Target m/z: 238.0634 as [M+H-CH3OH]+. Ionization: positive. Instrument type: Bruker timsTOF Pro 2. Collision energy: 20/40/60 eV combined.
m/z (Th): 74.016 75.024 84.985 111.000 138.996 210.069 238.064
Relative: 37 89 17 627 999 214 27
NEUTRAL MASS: 269.0819
PRECURSOR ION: C12H13ClNO2+
FRAGMENTS: 210.069 C11H13ClNO+; 138.996 C7H4ClO+; 111.000 C6H4Cl+; 75.024 C6H3+; 74.016 C6H2+
NEUTRAL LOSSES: CO (carbon monoxide) to 210.069
FORMULA: C13H16ClNO3
RDBE: 6
GROUPS: ester, amide, methoxy, benzene ring, aryl chloride
NAME: methyl 3-[(3-chlorophenyl)formamido]-2,2-dimethylpropanoate
SMILES: COC(=O)C(C)(C)CNC(=O)c1cccc(Cl)c1
